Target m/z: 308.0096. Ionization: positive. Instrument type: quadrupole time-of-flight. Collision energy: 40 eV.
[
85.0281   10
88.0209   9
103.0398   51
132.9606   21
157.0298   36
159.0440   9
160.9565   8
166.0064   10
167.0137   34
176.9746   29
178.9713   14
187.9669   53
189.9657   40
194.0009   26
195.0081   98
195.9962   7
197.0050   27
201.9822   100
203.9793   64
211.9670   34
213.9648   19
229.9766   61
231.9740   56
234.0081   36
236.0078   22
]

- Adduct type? [M+H]+
- Formulas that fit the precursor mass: C9H3FN7O3P (+1.4 ppm), C11H11Cl2NO5 (+2.9 ppm), C8H7FN3O7P (+5.7 ppm), C12H9ClF3NOS (-7.2 ppm); 68 CHNOPSFCl formulas within 10 ppm
- Which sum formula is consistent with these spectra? C11H11Cl2NO5
- Which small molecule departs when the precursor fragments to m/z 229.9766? C2H6O3
- Can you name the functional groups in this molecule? carboxylic acid, amide, phenol, methoxy, benzene ring, aryl chloride
- SMILES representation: COC(C)(C(=O)O)C(=O)Nc1cc(Cl)c(O)c(Cl)c1
